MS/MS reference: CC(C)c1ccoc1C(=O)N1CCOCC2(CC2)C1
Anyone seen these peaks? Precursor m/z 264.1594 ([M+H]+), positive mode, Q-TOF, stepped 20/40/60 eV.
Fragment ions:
77.0400(0.077),79.0557(0.110),81.0347(0.038),81.0709(0.107),91.0555(0.202),107.0506(0.031),109.0294(0.260),109.0659(0.149),110.0972(0.049),119.0501(0.072)
137.0609(1.000),177.1280(0.031),180.1031(0.708),181.0909(0.252),198.1141(0.025),264.1604(0.471)
